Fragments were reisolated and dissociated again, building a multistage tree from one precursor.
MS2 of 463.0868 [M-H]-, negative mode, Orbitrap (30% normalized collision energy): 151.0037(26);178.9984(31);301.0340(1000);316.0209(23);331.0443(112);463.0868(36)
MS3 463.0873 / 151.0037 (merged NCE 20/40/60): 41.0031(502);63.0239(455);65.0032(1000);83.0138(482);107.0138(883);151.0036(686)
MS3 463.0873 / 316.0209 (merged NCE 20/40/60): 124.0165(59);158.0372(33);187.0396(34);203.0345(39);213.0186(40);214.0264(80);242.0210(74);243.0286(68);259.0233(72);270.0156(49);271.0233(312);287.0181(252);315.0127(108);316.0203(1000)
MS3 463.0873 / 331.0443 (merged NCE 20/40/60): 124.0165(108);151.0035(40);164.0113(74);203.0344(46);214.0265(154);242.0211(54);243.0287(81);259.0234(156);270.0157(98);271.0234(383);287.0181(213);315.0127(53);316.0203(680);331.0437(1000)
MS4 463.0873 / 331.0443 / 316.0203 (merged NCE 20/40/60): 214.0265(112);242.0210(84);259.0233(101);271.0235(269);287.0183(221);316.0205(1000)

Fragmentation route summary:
C21H19O12-, minus C5H8O4 gives C16H11O8-, minus CH3 gives C15H8O8-
Formula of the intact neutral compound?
C21H20O12
Can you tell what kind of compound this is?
Flavonoids / Flavonoid glycosides
Pathway, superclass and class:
Shikimates and Phenylpropanoids > Flavonoids > Flavonols
Connectivity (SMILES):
O=c1c(O)c(-c2ccc(O)c(OC3OC(CO)C(O)C(O)C3O)c2)oc2cc(O)cc(O)c12
Give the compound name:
quercetin-3'-glucoside
Biological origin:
Gossypium hirsutum, Gossypium arboreum
